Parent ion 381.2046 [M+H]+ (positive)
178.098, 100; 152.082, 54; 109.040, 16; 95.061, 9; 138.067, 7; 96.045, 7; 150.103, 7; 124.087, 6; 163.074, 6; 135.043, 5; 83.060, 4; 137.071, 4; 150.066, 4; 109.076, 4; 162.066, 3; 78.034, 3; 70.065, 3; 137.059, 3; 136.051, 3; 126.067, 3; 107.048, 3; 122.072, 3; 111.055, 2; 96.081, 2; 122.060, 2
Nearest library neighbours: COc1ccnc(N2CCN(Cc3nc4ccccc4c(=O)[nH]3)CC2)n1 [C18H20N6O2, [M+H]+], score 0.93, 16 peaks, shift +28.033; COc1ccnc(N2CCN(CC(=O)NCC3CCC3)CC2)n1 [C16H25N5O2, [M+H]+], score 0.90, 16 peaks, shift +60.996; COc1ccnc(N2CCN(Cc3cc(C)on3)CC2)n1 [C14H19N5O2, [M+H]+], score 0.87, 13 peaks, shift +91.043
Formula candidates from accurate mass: C18H29N4O3P (-1.1 ppm), C20H24N6O2 (+3.3 ppm), C20H32N2OS2 (+4.5 ppm), C14H29ClN6O4 (+9.1 ppm); 64 CHNOPSFCl formulas within 10 ppm
What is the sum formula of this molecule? C20H24N6O2
Which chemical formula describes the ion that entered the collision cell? C20H25N6O2+
Connectivity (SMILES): c1(C(C)N2CCN(c3nccc(OC)n3)CC2)nc(-c2ccccc2C)no1
Which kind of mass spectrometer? Bruker timsTOF Pro 2
CE: 60 eV
CCS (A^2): 185.9
